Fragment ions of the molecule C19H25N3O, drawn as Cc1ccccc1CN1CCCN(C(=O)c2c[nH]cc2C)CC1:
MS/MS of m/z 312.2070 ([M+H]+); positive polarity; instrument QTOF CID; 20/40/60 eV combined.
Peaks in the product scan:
major, 30-100%:
205.1701 [C13H21N2+]; 108.0448 [C6H6NO+]; 105.0703 [C8H9+]; 312.2073 [C19H26N3O+]
moderate, 5-30%:
212.1074 [C14H14NO+]; 80.0500 [C5H6N+]
minor, 0-5%:
79.0547 [C6H7+]; 99.0922 [C5H11N2+]; 103.0547 [C8H7+]; 77.0390 [C6H5+]; 165.1025 [C9H13N2O+]; 120.0445 [C7H6NO+]
